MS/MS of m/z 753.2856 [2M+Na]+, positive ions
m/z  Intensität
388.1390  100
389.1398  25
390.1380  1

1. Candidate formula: C19H19N5O3
2. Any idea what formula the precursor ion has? C38H38N10NaO6+
3. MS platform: Bruker timsTOF Pro 2
4. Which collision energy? 40 eV
5. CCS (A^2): 262.6
